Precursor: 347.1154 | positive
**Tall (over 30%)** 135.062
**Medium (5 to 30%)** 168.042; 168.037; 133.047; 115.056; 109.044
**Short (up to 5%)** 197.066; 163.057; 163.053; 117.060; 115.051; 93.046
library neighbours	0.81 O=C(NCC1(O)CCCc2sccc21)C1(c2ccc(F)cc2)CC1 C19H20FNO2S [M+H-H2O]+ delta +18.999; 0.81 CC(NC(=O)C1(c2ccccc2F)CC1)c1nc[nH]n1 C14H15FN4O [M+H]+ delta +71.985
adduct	[M+H-NH3]+
candidate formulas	C16H18FN5O4 (+1.1 ppm), C9H15F6N9 (-2.2 ppm), C10H22N9O2PS (-2.2 ppm), C13H18N9O2P (+7.1 ppm); 85 CHNOPSFCl formulas within 10 ppm
formula	C16H18FN5O4
precursor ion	C16H16FN4O4+
rdbe	10
smiles	c1(C(=O)NCC(Cc2ccc(F)cc2)C(N)=O)n[nH]c(CC)c1[N+](=O)[O-]
instrument	Bruker timsTOF Pro 2
collision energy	40 eV
ccs	169.0
